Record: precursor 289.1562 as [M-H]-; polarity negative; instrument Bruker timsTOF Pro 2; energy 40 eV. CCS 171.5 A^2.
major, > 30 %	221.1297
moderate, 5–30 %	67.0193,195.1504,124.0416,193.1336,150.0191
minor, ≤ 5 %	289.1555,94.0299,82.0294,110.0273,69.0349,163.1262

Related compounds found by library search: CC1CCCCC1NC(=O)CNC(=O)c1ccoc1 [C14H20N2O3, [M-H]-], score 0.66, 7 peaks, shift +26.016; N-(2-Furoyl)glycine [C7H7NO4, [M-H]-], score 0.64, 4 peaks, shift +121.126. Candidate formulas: C9H22N8OS (-0.9 ppm), C16H22N2O3 (+1.5 ppm), C14H24F2N2S (+2.2 ppm), C15H27ClO3 (-4.8 ppm), C16H22F4 (-7.9 ppm); 14 CHNOPSFCl formulas within 10 ppm. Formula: C16H22N2O3. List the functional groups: amide; furan. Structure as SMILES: CC(NC(=O)CNC(=O)c1ccoc1)C1CC2CCC1C2.
